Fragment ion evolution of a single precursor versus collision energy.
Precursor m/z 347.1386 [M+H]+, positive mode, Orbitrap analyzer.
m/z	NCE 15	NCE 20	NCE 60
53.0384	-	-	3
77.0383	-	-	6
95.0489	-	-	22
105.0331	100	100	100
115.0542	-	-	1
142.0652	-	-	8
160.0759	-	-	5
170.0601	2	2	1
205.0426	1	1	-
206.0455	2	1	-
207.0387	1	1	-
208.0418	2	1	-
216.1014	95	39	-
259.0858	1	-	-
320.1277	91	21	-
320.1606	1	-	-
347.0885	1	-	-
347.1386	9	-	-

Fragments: 320.1277 C20H18NO3+, 216.1014 C13H14NO2+, 105.0331 C7H5O+
Formula: C21H18N2O3
Smiles: O=C(CC1(C#N)c2ccccc2C=CN1C(=O)c1ccccc1)OCC
